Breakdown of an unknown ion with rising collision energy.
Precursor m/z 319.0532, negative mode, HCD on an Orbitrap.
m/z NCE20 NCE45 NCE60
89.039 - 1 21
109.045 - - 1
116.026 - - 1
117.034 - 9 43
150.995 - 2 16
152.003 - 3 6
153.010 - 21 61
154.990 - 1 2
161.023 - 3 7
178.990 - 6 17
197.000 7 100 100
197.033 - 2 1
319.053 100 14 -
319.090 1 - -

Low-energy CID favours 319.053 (C17H13ClFO3-), whereas high-energy CID favours 197.000 (C9H6ClO3-).
{"adduct": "[M-H]-", "fragments": "197.000 C9H6ClO3-, 178.990 C9H4ClO2-, 153.010 C8H6ClO-, 150.995 C8H4ClO-, 117.034 C8H5O-, 89.039 C7H5-", "formula": "C17H14ClFO3", "smiles": "C(=O)(C=Cc1ccc(Cl)c(O)c1)OCCc1ccc(F)cc1", "name": "(E)-4-FLUOROPHENETHYL 3-(4-CHLORO-3-HYDROXYPHENYL)ACRYLATE"}
